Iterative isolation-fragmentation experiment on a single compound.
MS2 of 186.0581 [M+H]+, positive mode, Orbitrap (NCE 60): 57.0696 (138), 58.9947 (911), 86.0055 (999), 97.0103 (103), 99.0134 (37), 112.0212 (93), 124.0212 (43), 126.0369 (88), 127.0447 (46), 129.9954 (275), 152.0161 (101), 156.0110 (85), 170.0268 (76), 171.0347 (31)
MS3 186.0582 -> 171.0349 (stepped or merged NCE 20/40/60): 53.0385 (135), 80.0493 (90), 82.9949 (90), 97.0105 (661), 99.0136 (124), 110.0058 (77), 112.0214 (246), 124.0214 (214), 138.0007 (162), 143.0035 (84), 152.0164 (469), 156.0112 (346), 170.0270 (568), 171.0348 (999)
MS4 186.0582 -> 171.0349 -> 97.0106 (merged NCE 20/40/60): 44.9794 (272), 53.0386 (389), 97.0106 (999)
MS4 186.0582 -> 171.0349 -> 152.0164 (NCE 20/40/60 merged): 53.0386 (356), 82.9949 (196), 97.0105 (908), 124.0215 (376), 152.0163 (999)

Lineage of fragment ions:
C8H12NO2S+ -(CH3)-> C7H9NO2S+ -(H3O)-> C7H6NOS+
Question: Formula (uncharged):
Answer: C8H11NO2S
Question: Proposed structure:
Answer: CC(C)(C)c1ncsc1C(=O)O
